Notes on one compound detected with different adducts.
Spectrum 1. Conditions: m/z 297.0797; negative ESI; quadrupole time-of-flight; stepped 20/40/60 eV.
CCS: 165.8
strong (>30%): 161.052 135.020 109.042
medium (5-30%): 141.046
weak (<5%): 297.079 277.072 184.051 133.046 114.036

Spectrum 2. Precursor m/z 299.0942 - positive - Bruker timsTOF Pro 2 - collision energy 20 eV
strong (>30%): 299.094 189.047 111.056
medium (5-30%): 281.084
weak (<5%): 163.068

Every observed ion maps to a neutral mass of 298.0870 from 297.0797 as [M-H]-, 298.0869 from 299.0942 as [M+H]+.
Formula	C15H11FN4O2
Fragments	from the [M+H]+ precursor, 281.084 C15H10FN4O+, 189.047 C10H6FN2O+
Smiles	O=C(Nc1ncccc1O)c1c[nH]nc1-c1ccccc1F
